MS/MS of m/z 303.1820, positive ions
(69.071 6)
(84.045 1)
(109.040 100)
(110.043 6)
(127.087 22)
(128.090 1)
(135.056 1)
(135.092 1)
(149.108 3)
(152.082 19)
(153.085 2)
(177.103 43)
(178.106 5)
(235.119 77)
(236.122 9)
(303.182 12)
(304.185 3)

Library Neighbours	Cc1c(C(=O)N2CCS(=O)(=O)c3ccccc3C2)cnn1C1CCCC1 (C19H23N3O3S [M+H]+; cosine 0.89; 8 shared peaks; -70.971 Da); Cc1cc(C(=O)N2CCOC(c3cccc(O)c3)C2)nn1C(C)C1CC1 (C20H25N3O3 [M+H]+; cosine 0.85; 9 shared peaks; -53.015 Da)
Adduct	[M+H]+
Formula	C16H22N4O2
Fragments	235.119 C11H15N4O2+, 177.103 C10H13N2O+, 152.082 C7H10N3O+, 127.087 C6H11N2O+, 109.040 C5H5N2O+, 69.071 C5H9+
Groups	amide, pyrazole
Smiles	o1nc(CN(C)C(=O)c2cc(C)n(C(C)C3CC3)n2)cc1C
Instrument	Bruker timsTOF Pro 2
Collision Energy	20/40/60 eV combined
Ccs	171.6
